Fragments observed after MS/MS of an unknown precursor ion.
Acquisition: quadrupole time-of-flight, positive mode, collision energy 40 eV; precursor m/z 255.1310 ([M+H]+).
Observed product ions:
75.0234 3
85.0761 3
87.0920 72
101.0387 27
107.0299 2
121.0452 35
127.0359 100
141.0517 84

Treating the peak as [M+H]+ leaves a neutral of 255.1310 - 1.0073 = 254.1237 Da.
Taking C13H16F2N2O from the 15 candidates at 10 ppm (+2.6 ppm error, RDBE 6).
The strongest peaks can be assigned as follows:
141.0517 C8H7F2+, loss of C5H10N2O
127.0359 C7H5F2+, loss of C6H12N2O
121.0452 C8H6F+, loss of C5H11FN2O
101.0387 C8H5+, loss of C5H12F2N2O
87.0920 C4H11N2+, loss of C9H6F2O
Substructures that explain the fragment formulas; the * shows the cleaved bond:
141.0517 *CCc1ccc(F)cc1F
127.0359 *Cc1ccc(F)cc1F
87.0920 *N1CCNCC1
Confirmed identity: 3-(2,4-difluorophenyl)-1-(piperazin-1-yl)propan-1-one, C13H16F2N2O, O=C(CCc1ccc(F)cc1F)N1CCNCC1
